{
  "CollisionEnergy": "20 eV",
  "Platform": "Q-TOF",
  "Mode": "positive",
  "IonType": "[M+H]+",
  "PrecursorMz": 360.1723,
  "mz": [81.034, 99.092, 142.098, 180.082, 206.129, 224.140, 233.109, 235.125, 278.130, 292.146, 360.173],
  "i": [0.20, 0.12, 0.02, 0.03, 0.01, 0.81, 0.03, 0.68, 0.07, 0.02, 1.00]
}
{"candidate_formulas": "C19H22FN3O3 (+1.4 ppm), C19H25ClF3N (+6.3 ppm), C17H22ClN7 (+7.0 ppm); 66 CHNOPSFCl formulas within 10 ppm", "formula": "C19H22FN3O3", "precursor_ion": "C19H23FN3O3+", "fragments": "235.125 C13H16FN2O+, 99.092 C5H11N2+, 81.034 C5H5O+", "smiles": "O=C(CN1CCN(C(=O)Cc2ccccc2F)CC1)NCc1ccco1", "name": "2-{4-[2-(2-fluorophenyl)acetyl]piperazin-1-yl}-N-[(furan-2-yl)methyl]acetamide"}
